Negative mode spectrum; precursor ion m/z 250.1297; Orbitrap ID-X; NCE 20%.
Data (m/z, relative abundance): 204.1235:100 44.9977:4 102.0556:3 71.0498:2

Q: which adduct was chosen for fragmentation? [M+HCOO]-. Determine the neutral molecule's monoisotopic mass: 205.1314. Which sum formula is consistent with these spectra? C9H19NO4. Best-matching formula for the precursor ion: C10H20NO6-. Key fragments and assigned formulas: 204.1235 C9H18NO4-. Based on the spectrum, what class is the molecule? Lipids and lipid-like molecules > Fatty Acyls > Fatty amides. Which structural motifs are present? amide, alcohol. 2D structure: CC(C)(CO)C(O)C(=O)NCCCO.
